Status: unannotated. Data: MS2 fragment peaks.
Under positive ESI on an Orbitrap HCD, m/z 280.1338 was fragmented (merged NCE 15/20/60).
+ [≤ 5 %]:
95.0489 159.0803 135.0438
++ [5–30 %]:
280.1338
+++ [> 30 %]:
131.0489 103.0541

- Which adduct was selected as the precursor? [M+H-H2O]+
- So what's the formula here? C18H19NO3
- Candidate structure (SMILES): COc1ccc(C(O)CNC(=O)C=Cc2ccccc2)cc1
- Molecule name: (-)-aegeline
- Source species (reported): Aegle marmelos, Zanthoxylum coriaceum and others
